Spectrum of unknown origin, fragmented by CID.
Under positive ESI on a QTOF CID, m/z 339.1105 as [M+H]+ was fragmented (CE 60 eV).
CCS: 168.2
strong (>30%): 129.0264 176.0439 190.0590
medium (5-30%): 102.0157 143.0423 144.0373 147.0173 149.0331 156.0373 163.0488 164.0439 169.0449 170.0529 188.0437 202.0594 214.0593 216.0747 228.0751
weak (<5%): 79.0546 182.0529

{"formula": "C12H17F3N4O2S", "name": "N-({1-[4-(trifluoromethyl)pyrimidin-2-yl]piperidin-3-yl}methyl)methanesulfonamide", "smiles": "CS(=O)(=O)NCC1CCCN(c2nccc(C(F)(F)F)n2)C1"}
